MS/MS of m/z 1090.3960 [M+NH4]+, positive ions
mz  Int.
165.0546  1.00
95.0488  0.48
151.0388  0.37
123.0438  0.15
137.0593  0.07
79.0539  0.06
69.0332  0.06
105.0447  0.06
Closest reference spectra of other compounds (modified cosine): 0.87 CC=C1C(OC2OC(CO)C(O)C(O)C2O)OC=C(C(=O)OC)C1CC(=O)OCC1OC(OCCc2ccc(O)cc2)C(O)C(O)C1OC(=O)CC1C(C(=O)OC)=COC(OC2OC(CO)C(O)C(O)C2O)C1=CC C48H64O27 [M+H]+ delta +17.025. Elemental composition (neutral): C48H64O27. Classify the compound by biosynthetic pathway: Terpenoids / Monoterpenoids / Secoiridoid monoterpenoids. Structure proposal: CC=C1C(OC2OC(CO)C(O)C(O)C2O)OC=C(C(=O)OC)C1CC(=O)OCC1OC(OCCc2ccc(O)cc2)C(OC(=O)CC2C(C(=O)OC)=COC(OC3OC(CO)C(O)C(O)C3O)C2=CC)C(O)C1O. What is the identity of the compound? Oleonuezhenide. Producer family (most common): Oleaceae. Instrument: Orbitrap ID-X. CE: NCE 60.
